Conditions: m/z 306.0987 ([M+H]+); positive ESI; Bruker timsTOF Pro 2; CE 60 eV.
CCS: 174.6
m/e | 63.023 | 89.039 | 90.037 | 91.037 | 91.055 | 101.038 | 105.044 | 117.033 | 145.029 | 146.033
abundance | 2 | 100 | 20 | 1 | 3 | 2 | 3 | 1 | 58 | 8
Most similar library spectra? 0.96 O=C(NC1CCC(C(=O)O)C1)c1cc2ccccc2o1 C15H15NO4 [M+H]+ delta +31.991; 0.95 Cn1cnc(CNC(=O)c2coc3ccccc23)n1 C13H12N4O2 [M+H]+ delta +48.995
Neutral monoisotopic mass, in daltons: 305.0913
Formula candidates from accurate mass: C16H11N5O2 (+0.5 ppm), C8H21ClN3O5P (+2.3 ppm), C13H15ClF3N3 (+2.5 ppm); 46 CHNOPSFCl formulas within 10 ppm
Which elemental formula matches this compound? C16H11N5O2
Molecular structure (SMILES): O=C(Nc1cccc(-c2nn[nH]n2)c1)c1cc2ccccc2o1
